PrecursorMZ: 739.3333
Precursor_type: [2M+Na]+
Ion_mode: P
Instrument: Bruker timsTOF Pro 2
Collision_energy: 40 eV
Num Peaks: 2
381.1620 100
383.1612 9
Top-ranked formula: C20H26N2O2S.
